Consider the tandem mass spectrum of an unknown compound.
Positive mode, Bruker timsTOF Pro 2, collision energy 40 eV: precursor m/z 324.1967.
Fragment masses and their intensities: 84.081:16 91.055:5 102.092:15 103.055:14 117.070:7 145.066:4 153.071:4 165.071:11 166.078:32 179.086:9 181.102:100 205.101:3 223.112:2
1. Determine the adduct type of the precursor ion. [M+H]+
2. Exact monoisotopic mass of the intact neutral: 323.1885
3. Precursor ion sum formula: C21H26NO2+
4. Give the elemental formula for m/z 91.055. C7H7+
5. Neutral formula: C21H25NO2
6. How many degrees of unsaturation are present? 10
7. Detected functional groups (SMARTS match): amide; alcohol; benzene ring; piperidine
8. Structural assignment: O=C(CC(Cc1ccccc1)c1ccccc1)N1CCC(O)CC1
